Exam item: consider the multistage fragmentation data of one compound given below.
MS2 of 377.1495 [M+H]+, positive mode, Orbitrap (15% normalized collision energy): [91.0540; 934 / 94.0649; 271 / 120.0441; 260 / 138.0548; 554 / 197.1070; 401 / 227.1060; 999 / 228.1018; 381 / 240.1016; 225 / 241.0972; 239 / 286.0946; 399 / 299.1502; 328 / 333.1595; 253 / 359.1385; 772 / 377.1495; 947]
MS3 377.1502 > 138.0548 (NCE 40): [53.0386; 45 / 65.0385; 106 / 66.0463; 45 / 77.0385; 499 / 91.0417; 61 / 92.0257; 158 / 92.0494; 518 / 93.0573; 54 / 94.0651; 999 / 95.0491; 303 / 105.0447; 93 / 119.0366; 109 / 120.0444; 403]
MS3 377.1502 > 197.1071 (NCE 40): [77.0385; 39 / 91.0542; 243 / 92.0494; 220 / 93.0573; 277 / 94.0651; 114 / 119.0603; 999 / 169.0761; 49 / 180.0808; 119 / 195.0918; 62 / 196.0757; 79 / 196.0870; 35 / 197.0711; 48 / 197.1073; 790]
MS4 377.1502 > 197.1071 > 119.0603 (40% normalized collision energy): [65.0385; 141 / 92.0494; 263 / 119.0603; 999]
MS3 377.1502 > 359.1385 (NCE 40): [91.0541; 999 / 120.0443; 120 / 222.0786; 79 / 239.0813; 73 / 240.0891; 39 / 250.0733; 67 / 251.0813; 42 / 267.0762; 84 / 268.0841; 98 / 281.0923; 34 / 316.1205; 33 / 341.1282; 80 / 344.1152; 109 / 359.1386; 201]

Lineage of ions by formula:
C22H21N2O4+ -(C15H13NO2)-> C7H8NO2+
C22H21N2O4+ -(C9H8O4)-> C13H13N2+ -(C6H6)-> C7H7N2+
C22H21N2O4+ -(H2O)-> C22H19N2O3+
Which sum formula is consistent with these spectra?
C22H20N2O4
SMILES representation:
c1ccc(NN=Cc2cccc(OC)c2OCc2ccccc2)c(C(=O)O)c1
